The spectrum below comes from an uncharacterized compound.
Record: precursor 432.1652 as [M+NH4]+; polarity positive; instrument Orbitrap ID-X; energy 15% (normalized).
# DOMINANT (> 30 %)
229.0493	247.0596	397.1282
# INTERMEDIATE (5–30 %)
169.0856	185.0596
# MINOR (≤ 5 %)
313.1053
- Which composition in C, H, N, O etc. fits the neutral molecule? C22H22O8
- Molecule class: Podophyllotoxins
- What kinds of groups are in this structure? lactone, alcohol, methoxy, benzene ring
- Exam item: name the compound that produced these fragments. podophyllotoxin
- Can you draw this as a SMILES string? COc1cc(C2c3cc4c(cc3C(O)C3COC(=O)C23)OCO4)cc(OC)c1OC
- Which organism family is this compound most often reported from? Berberidaceae
